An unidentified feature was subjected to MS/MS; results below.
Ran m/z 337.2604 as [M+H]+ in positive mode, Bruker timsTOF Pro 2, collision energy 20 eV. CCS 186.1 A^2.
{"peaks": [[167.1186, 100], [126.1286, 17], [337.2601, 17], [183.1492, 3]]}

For [M+H]+ the neutral molecule weighs 337.2604 - 1.0073 = 336.2531.
Elemental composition C18H32N4O2 (+1.8 ppm, RDBE 5), picked from 13 formulas within 10 ppm.
Peak-by-peak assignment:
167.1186 C9H15N2O+, loss of C9H18N2O
126.1286 C8H16N+, loss of C10H17N3O2
Taken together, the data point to COCCn1nc(C)c(CNC(=O)C(C(C)C)N2CCCC2)c1C (C18H32N4O2).
